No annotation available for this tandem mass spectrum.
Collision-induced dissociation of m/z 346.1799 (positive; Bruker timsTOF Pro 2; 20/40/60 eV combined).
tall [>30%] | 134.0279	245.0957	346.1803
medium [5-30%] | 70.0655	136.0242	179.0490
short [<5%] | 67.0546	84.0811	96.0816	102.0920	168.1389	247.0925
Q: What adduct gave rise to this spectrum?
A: [M+H]+
Q: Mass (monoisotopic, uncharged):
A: 345.1722
Q: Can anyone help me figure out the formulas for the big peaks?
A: 245.0957 C10H17N2O3S+, 134.0279 C4H8NO2S+, 84.0811 C5H10N+, 70.0655 C4H8N+, 67.0546 C5H7+
Q: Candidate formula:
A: C15H27N3O4S
Q: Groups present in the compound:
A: amide; methoxy; tertiary amine; sulfonamide; pyrrolidine
Q: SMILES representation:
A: COC1CCN(C2CCCC2NC(=O)CN2CCCS2(=O)=O)C1
